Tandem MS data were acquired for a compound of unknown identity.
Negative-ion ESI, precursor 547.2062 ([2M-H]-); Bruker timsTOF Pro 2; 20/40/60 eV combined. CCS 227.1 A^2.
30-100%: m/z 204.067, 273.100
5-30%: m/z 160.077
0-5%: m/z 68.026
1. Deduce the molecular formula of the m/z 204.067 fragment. C11H10NO3-
2. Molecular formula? C13H14N4O3
3. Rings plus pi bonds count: 9
4. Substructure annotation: carboxylic acid; amide; benzene ring
5. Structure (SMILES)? O=C(CCn1ccnn1)NCc1cccc(C(=O)O)c1
